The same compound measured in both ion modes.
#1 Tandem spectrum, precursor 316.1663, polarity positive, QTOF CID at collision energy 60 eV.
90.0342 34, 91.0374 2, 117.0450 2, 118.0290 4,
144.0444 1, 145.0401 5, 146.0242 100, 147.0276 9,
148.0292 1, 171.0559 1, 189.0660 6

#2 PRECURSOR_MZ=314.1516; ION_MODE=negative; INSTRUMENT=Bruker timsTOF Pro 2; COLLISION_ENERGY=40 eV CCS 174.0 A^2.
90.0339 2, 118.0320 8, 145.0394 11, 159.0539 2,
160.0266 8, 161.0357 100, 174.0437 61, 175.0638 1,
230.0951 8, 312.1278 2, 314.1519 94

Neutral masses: 315.1590 from 316.1663 as [M+H]+, 315.1589 from 314.1516 as [M-H]-.
FORMULA	C17H21N3O3
FRAGMENTS	from the [M+H]+ precursor, 189.0660 C10H9N2O2+; 145.0401 C8H5N2O+
SMILES	O=c1c2ccccc2nc(N2CCOCC3(CC3)C2)n1CCO
